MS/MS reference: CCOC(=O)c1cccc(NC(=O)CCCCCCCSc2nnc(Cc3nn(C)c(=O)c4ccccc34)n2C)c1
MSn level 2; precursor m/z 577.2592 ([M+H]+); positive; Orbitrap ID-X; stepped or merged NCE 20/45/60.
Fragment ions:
S, above 30% of base peak at m/z 288.0916.
M, 5-30% at m/z 55.0541,97.1009,120.0442,161.0709,171.0553,173.0710,198.0662,244.1334,412.1806,577.2587.
W, below 5% at m/z 55.0178,81.0697,94.0650,128.0275,136.0392,146.0600,164.0341,226.1230,384.1851.
